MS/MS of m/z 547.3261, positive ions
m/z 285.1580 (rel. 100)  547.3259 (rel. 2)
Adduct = [2M+Na]+
Formula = C15H22N2O2
Instrument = Bruker timsTOF Pro 2
Collision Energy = 20 eV
Ccs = 251.2
